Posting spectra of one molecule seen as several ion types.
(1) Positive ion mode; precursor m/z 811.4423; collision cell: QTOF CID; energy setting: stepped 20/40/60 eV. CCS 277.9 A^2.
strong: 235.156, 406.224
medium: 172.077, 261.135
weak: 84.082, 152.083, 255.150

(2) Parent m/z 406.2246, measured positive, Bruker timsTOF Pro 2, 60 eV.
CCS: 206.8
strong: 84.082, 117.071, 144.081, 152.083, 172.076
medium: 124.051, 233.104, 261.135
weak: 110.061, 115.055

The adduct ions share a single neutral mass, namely 405.2175 from 811.4423 as [2M+H]+; 405.2173 from 406.2246 as [M+H]+.
Q: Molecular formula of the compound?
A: C23H27N5O2
Q: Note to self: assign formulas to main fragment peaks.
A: from the [M+H]+ precursor, 172.076 C11H10NO+; 152.083 C7H10N3O+; 144.081 C10H10N+; 124.051 C5H6N3O+; 84.082 C5H10N+
Q: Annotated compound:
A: 5-(azetidin-1-yl)-2-[1-(4,6-dimethyl-1H-indole-2-carbonyl)piperidin-3-yl]-2,3-dihydropyridazin-3-one
Q: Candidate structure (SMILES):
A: Cc1cc(C)c2cc(C(=O)N3CCCC(n4ncc(N5CCC5)cc4=O)C3)[nH]c2c1
